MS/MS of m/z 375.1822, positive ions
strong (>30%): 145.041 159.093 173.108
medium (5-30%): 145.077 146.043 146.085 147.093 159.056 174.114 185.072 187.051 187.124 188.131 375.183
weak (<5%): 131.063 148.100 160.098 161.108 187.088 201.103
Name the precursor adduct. [M+H]+
Which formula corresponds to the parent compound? C22H22N4O2
Any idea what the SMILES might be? c12cccc(C)c1N(C1CC1)CCN2C(=O)c1c(-c2ccncc2)noc1C
Name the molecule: 4-cyclopropyl-5-methyl-1-[5-methyl-3-(pyridin-4-yl)-1,2-oxazole-4-carbonyl]-1,2,3,4-tetrahydroquinoxaline
Instrument: Bruker timsTOF Pro 2
Collision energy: 40 eV
CCS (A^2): 193.6
